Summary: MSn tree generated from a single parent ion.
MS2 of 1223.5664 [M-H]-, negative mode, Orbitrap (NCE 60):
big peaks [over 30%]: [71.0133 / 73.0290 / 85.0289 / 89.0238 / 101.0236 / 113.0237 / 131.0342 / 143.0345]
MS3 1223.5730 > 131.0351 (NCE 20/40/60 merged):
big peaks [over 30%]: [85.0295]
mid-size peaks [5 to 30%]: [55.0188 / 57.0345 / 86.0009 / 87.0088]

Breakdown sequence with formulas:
C57H91O28- -(C52H84O24)-> C5H7O4-
What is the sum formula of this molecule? C57H92O28
Any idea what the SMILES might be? CC1OC(OC2C(OC(=O)C34CCC(C)(C)CC3C3=CCC5C6(C)CC(O)C(OC7OC(CO)C(O)C(O)C7O)C(CO)(CO)C6CCC5(C)C3(C)CC4O)OCC(O)C2O)C(O)C(O)C1OC1OCC(O)C(OC2OCC(O)(CO)C2O)C1O
Proper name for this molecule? Platycodin D
